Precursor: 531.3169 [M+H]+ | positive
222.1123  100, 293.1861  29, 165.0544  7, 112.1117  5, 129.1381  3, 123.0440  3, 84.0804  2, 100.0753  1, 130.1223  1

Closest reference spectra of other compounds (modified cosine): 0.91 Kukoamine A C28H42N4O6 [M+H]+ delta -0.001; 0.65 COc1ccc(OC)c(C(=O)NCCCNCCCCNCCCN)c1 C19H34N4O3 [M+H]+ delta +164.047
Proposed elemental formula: C28H42N4O6
Structural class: Benzenoids / Phenols
Propose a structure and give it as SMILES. NCCCN(CCCCNCCCNC(=O)CCc1ccc(O)c(O)c1)C(=O)CCc1ccc(O)c(O)c1
What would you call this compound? Kukoamine B
Organisms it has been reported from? Solanum tuberosum, Lycium chinense
Instrument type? Orbitrap ID-X
CE: NCE 45%
